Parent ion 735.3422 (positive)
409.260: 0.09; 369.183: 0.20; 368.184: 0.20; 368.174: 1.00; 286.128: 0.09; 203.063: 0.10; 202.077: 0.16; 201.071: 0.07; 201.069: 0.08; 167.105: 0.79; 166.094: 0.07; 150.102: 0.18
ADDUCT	[2M+H]+
FORMULA	C16H25N5O3S
GROUPS	sulfonamide; morpholine; pyrazole
SMILES	CCc1nn(C)c(CC)c1S(=O)(=O)N1CCOC(c2cnn(C)c2)C1
NAME	4-[(3,5-diethyl-1-methyl-1H-pyrazol-4-yl)sulfonyl]-2-(1-methyl-1H-pyrazol-4-yl)morpholine
INSTRUMENT	Bruker timsTOF Pro 2
COLLISION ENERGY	stepped 20/40/60 eV
CCS	269.4
